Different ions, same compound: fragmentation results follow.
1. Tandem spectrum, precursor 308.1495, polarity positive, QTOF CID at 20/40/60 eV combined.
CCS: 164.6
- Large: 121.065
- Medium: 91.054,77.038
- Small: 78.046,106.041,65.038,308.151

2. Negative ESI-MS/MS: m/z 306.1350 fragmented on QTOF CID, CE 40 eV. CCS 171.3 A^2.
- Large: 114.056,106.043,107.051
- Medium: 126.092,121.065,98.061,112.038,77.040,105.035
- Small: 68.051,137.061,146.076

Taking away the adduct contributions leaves 307.1422 from 308.1495 as [M+H]+, 307.1423 from 306.1350 as [M-H]-.
Provide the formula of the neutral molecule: C16H21NO5. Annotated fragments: from the [M-H]- precursor, 126.092 C7H12NO-; 121.065 C8H9O-; 114.056 C5H8NO2-; 107.051 C7H7O-; 106.043 C7H6O-. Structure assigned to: (2R)-1-{2-[(3-methoxyphenyl)methoxy]propanoyl}pyrrolidine-2-carboxylic acid. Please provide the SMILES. C(OC(C)C(=O)N1CCCC1C(=O)O)c1cccc(OC)c1.
